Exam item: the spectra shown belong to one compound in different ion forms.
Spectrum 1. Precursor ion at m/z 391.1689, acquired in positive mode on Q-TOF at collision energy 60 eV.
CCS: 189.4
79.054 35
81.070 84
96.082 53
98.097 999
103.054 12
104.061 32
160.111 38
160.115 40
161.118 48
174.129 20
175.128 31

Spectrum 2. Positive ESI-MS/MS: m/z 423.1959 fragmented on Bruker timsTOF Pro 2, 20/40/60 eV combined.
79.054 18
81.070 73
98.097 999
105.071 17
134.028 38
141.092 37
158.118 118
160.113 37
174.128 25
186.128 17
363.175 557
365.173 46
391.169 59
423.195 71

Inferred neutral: 422.1878 from 391.1689 as [M+H-CH3OH]+, 422.1886 from 423.1959 as [M+H]+
formula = C21H30N2O5S
fragments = from the [M+H]+ precursor, 391.169 C20H27N2O4S+; 363.175 C19H27N2O3S+; 158.118 C8H16NO2+; 98.097 C6H12N+; 81.070 C6H9+
smiles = COC(=O)C1(NC(=O)CCc2ccc(S(=O)(=O)N3CCCC3)cc2)CCCCC1
